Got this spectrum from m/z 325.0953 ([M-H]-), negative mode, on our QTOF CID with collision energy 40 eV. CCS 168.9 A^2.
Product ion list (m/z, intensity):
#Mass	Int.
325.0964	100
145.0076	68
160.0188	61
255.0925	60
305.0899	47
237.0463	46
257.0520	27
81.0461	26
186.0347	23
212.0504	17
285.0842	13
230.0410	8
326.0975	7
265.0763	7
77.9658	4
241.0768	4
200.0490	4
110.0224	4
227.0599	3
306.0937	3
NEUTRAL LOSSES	FH (hydrogen fluoride) to 305.0899
FORMULA	C11H17F3N4O2S
SMILES	Cn1cnc(S(=O)(=O)NC2CCN(CC(F)(F)F)CC2)c1
NAME	1-methyl-N-[1-(2,2,2-trifluoroethyl)piperidin-4-yl]-1H-imidazole-4-sulfonamide
